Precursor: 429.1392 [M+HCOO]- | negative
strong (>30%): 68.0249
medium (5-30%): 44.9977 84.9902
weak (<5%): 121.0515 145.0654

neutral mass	384.1409
formula	C17H19F3N4O3
smiles	O=C(CCn1ccnn1)NC1(c2cccc(OC(F)(F)F)c2)CCOCC1
instrument	Orbitrap ID-X
collision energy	NCE 60%
